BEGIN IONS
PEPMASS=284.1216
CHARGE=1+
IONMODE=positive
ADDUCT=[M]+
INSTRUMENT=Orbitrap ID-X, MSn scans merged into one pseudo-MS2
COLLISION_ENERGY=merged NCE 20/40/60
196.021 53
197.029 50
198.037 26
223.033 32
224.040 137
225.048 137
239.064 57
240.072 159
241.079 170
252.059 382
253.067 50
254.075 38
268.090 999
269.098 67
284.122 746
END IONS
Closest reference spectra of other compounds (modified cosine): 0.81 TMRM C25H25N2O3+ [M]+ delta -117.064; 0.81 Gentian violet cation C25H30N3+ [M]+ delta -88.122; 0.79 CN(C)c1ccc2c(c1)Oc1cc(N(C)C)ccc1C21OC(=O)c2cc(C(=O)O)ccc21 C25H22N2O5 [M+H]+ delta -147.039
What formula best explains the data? C16H18N3S+
Superclass/class: Benzothiazines
2D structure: CN(C)c1ccc2nc3ccc(=[N+](C)C)cc-3sc2c1
